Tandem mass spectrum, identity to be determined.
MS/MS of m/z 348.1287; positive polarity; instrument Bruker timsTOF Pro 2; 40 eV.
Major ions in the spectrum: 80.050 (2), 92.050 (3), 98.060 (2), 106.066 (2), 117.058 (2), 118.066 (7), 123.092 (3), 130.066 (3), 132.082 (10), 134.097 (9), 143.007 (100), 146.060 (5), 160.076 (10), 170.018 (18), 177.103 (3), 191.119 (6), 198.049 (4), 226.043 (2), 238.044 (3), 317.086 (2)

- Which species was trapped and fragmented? [M+H]+
- Neutral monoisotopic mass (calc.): 347.1201
- Elemental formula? C18H19ClFN3O
- IHD? 10
- Chemical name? (4S,5R)-4-({[(4-chloro-3-fluorophenyl)methyl]amino}methyl)-1-methyl-5-(pyridin-3-yl)pyrrolidin-2-one
- Resolved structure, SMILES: CN1C(=O)CC(CNCc2ccc(Cl)c(F)c2)C1c1cccnc1
